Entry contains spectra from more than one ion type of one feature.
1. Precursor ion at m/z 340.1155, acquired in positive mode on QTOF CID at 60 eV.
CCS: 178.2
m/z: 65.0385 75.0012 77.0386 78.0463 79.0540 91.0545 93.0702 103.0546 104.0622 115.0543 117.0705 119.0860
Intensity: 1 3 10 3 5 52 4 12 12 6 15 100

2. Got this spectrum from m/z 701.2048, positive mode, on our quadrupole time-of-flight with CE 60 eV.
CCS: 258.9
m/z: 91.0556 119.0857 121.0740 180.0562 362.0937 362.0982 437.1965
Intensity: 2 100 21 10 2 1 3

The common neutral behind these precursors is 339.1082 from 340.1155 as [M+H]+, 339.1078 from 701.2048 as [2M+Na]+.
Neutral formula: C15H21N3O2S2
Can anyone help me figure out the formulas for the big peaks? from the [M+H]+ precursor, 119.0860 C9H11+; 117.0705 C9H9+; 104.0622 C8H8+; 103.0546 C8H7+; 91.0545 C7H7+
Output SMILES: Cc1cccc(C)c1CS(=O)(=O)c1nnc(NCC(C)C)s1
